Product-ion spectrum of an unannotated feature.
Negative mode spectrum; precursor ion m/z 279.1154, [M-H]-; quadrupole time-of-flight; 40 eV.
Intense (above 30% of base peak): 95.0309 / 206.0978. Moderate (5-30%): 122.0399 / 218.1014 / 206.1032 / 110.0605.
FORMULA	C14H17FN2O3
GROUPS	amide, benzene ring, aryl fluoride
SMILES	CC1OCCC1C(=O)NC(C(N)=O)c1ccc(F)cc1
